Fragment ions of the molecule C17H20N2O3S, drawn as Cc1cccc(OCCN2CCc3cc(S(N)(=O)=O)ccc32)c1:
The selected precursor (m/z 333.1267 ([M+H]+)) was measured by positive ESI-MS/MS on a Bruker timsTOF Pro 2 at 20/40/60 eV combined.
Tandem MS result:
117.0619|0.09
130.0662|0.22
132.0818|0.12
144.0820|0.42
145.0894|0.53
225.0704|1.00
253.1468|0.08
333.1271|0.35
Ion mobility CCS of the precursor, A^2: 186.9
